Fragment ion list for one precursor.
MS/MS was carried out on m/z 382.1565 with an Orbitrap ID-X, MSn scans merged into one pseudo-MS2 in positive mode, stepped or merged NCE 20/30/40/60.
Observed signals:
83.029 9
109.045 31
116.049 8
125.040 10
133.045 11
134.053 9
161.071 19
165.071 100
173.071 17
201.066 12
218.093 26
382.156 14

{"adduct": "[M+H]+", "formula": "C21H20FN3O3", "groups": "amide, methoxy, benzene ring, pyrimidine, aryl fluoride", "smiles": "n1c(C)n(CC(=O)NC2CCc3cc(F)c(OC)cc32)c(=O)c2ccccc12"}
